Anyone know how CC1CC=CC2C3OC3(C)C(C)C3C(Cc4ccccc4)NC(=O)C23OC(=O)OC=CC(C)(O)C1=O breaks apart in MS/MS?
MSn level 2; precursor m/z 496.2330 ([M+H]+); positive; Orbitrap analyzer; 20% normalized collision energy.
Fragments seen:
> 30 % | 120.0808 [C8H10N+] 159.0805 240.1390 290.1552
5–30 % | 125.0596 258.1494 416.2238 [C27H30NO3+] 434.2355 [C27H32NO4+]
